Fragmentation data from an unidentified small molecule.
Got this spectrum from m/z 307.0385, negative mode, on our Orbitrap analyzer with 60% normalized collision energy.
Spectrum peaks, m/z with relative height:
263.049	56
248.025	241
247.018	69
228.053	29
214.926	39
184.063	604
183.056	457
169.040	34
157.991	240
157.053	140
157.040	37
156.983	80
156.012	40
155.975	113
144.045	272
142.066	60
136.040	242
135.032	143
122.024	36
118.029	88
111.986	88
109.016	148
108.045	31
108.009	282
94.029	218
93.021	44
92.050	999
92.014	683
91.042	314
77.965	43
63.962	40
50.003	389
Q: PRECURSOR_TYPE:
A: [M-H]-
Q: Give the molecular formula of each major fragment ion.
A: 248.025 C11H8N2O3S-, 157.991 C5H4NO3S-, 136.040 C7H6NO2-, 135.032 C7H5NO2-, 94.029 C5H4NO-, 92.050 C6H6N-, 92.014 C5H2NO-, 91.042 C6H5N-
Q: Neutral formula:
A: C13H12N2O5S
Q: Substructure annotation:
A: carboxylic acid; methoxy; aniline nitrogen; sulfonamide; benzene ring; pyridine
Q: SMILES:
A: COc1ccc(S(=O)(=O)Nc2ccc(C(=O)O)cc2)cn1
